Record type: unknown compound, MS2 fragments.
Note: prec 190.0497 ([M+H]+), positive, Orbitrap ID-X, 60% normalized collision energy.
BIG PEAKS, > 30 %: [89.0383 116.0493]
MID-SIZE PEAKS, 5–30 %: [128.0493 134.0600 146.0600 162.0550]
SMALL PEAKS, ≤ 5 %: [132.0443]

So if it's [M+H]+, the molecule itself is 190.0497 - 1.0073 = 189.0424 Da.
There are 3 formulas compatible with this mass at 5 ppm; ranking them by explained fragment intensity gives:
C10H7NO3 -0.9 ppm, 100%
C8H9F2NS +0.2 ppm, 46%
C5H8ClN5O +3.6 ppm, 0%
Since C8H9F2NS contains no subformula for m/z 162.0550, and C10H7NO3 yields C9H8NO2+, the latter is preferred.
Fragment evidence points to C10H7NO3; deviation -0.9 ppm, 8 rings plus double bonds.
Fragment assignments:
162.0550 C9H8NO2+, loss of carbon monoxide (CO)
146.0600 C9H8NO+, loss of carbon dioxide (CO2)
128.0493 C9H6N+, loss of CH2O3
116.0493 C8H6N+, loss of C2H2O3
Substructure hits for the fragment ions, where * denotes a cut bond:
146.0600 *c1ncc2ccccc2c1O
128.0493 *c1ncc2ccccc2c1*
Record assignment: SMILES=O=C(O)c1ncc2ccccc2c1O; formula=C10H7NO3
